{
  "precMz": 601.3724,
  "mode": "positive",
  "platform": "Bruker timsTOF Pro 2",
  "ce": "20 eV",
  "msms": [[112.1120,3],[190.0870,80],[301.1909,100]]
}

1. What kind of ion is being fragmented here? [2M+H]+
2. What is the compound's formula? C18H24N2O2
3. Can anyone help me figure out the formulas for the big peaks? 301.1909 C18H25N2O2+, 190.0870 C11H12NO2+
4. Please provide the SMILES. CC(NCC1(C2CC2)CC1)c1ccc(N2CCOC2=O)cc1
